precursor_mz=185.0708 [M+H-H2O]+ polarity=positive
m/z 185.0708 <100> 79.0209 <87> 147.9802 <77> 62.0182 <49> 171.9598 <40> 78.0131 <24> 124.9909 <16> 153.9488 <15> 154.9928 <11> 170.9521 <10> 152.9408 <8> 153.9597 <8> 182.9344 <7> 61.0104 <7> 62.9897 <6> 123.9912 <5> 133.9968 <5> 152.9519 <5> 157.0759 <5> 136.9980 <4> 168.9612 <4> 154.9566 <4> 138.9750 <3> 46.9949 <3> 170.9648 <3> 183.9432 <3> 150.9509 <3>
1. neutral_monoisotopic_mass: 202.0742
2. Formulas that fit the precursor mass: C11H10N2O2 (-0.7 ppm), C8H14ClF3 (+2.4 ppm), C6H11ClN6 (+3.5 ppm)
3. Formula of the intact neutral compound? C11H10N2O2
4. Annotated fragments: 157.0759 C10H9N2+
5. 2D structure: O=C(O)c1cccn1Cc1ccncc1
6. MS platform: Orbitrap ID-X
7. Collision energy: NCE 20
